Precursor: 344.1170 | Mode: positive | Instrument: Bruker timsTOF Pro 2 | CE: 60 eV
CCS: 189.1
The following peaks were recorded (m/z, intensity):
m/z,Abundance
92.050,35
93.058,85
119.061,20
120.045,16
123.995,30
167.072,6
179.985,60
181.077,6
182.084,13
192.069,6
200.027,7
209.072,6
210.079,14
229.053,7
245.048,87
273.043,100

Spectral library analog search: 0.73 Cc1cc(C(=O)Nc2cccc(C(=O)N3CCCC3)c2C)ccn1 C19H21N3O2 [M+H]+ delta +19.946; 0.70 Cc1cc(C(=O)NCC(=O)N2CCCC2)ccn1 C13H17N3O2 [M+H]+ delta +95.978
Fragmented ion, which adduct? [M+H]+
Molecular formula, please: C18H18ClN3O2
Determine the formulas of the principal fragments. 273.043 C14H10ClN2O2+, 245.048 C13H10ClN2O+, 179.985 C8H3ClNO2+, 123.995 C6H3ClN+, 120.045 C7H6NO+, 119.061 C7H7N2+, 93.058 C6H7N+, 92.050 C6H6N+
From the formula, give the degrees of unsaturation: 11
Identify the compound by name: N-[5-chloro-2-(pyrrolidine-1-carbonyl)phenyl]-2-methylpyridine-4-carboxamide
Annotation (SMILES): Cc1cc(C(=O)Nc2cc(Cl)ccc2C(=O)N2CCCC2)ccn1
